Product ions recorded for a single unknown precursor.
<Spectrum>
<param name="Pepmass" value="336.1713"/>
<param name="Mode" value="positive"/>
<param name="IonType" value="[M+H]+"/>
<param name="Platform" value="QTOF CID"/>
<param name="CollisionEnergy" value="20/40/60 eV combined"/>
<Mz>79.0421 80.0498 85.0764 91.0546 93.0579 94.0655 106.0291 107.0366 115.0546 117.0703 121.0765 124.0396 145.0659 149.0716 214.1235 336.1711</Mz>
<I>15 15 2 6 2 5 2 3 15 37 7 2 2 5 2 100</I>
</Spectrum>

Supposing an [M+H]+ ion, M works out to 336.1713 - 1.0073 = 335.1640 Da.
Of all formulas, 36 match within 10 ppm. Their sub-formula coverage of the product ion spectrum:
C17H22FN3O3 -1.5 ppm, 100%
C20H21N3O2 +1.9 ppm, 99%
C15H22ClN7 +4.5 ppm, 95%
C13H18FN9O +6.5 ppm, 97%
C17H25N3O2S -8.1 ppm, 99%
Candidate C20H21N3O2 preferred (+1.9 ppm, RDBE 12); candidates such as C17H22FN3O3 achieve the same coverage only with more heteroatom kinds.
Taking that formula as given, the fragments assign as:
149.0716 C8H9N2O+, loss of C12H13NO
121.0765 C7H9N2+, loss of C13H13NO2
117.0703 C9H9+, loss of C11H13N3O2
115.0546 C9H7+, loss of C11H15N3O2
91.0546 C7H7+, loss of C13H15N3O2
80.0498 C5H6N+, loss of C15H16N2O2
79.0421 C5H5N+, loss of C15H17N2O2
What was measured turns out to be O=C(c1ccncc1)N1CCN(C(=O)C2(c3ccccc3)CC2)CC1, i.e. C20H21N3O2.
